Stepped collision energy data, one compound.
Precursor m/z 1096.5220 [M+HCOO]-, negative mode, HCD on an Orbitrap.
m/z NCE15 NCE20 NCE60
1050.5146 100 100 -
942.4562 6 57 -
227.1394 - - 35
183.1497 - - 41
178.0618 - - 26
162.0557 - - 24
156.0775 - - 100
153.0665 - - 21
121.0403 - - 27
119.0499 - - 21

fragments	1050.5146 C52H68N13O11-, 227.1394 C11H19N2O3-, 183.1497 C10H19N2O-, 121.0403 C6H5N2O-, 119.0499 C8H7O-
formula	C52H69N13O11
smiles	CCC(C)C(NC(=O)C1CCCN1C(=O)C(Cc1cnc[nH]1)NC(=O)C(CCCCNC(=O)C(CCCN=C(N)N)NC(=O)OCc1ccccc1)NC(=O)C(Cc1ccc(O)cc1)NC(=O)c1cccnc1)C(=O)O
